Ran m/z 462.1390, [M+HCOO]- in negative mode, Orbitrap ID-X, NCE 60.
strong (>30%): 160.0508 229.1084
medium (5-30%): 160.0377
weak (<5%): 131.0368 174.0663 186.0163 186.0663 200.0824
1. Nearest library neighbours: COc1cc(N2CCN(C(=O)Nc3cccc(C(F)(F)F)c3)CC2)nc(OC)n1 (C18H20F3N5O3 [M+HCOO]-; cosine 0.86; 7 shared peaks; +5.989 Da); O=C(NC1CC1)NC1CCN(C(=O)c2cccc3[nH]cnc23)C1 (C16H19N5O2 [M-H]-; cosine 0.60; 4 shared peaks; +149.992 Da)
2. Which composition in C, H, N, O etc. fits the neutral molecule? C20H18F3N5O2
3. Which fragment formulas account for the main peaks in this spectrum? 229.1084 C12H13N4O-, 160.0377 C7H5F3N-
4. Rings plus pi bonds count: 13
5. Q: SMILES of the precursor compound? c1cc(C(F)(F)F)ccc1NC(=O)N1CCN(c2ccc(-c3ccco3)nn2)CC1
